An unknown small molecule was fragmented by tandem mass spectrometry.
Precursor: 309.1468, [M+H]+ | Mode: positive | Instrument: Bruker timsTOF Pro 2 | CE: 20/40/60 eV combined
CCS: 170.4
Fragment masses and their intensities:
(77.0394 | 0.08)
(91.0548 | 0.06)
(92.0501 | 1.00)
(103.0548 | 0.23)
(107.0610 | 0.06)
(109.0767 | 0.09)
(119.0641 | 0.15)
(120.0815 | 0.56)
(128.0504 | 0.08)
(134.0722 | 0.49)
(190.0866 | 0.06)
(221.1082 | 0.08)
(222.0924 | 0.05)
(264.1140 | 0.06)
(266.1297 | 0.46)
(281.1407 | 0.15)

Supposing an [M+H]+ ion, M works out to 309.1468 - 1.0073 = 308.1395 Da.
We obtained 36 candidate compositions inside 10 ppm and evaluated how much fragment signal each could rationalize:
C13H17FN6O2 -0.6 ppm, 92%
C14H21N4O2P -2.2 ppm, 92%
C16H16N6O +3.1 ppm, 96%
Assigned: C16H16N6O; ppm error +3.1; rings + double bonds 12.
Reading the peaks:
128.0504 C9H6N+, loss of C7H11N5O
120.0815 C8H10N+, loss of C8H7N5O
109.0767 C6H9N2+, loss of C10H8N4O
103.0548 C8H7+, loss of C8H10N6O
92.0501 C6H6N+, loss of C10H11N5O
Best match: 3-phenyl-N-[(pyridin-2-yl)methyl]-2-(1H-1,2,3,4-tetrazol-1-yl)propanamide (C16H16N6O), SMILES O=C(NCc1ccccn1)C(Cc1ccccc1)n1cnnn1
